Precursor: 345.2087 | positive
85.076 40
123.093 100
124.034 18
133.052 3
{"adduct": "[M+H]+", "formula": "C19H25FN4O", "fragments": "85.076 C4H9N2+", "smiles": "Fc1cccc(CN2CCN(C(=O)C(C)c3c(C)n[nH]c3C)CC2)c1", "instrument": "Bruker timsTOF Pro 2", "collision_energy": "40 eV", "ccs": "185.0"}
